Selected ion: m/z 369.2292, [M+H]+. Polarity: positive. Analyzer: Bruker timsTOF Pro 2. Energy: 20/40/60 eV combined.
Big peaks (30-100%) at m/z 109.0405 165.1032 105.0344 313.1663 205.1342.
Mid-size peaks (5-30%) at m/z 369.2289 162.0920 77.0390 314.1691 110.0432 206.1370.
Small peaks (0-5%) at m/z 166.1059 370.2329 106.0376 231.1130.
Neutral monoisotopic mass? 368.2212
Which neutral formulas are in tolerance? C21H28N4O2 (+1.9 ppm), C20H32O6 (+5.5 ppm), C16H34FN2O4P (-5.7 ppm), C18H29F5N2 (-8.6 ppm); 41 CHNOPSFCl formulas within 10 ppm
Provide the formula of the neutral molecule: C21H28N4O2
State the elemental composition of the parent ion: C21H29N4O2+
Label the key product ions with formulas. 165.1032 C9H13N2O+; 109.0405 C5H5N2O+; 105.0344 C7H5O+
What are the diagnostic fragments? 105.0344 = benzoyl, 77.0390 = phenyl
2D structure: Cc1nn(C(C)(C)C)cc1C(=O)N1CCCN(C(=O)c2ccccc2)CC1
